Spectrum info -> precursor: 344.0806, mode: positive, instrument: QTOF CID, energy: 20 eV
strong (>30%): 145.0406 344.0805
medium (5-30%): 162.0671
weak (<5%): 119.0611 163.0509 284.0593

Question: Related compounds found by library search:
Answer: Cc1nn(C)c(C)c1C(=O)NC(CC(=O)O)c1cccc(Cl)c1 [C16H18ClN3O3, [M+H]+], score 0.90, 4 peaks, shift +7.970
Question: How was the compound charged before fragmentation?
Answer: [M+H]+
Question: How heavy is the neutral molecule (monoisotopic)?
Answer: 343.0724
Question: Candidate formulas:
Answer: C17H14ClN3O3 (+2.8 ppm), C12H20ClFNO5P (-5.4 ppm), C12H20ClF2N3S2 (-6.4 ppm), C13H18N3O4PS (-6.5 ppm); 94 CHNOPSFCl formulas within 10 ppm
Question: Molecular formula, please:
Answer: C17H14ClN3O3
Question: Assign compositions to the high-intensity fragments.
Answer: 284.0593 C15H11ClN3O+; 162.0671 C8H8N3O+
Question: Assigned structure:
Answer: O=C(O)CC(NC(=O)c1ccc2[nH]ncc2c1)c1cccc(Cl)c1
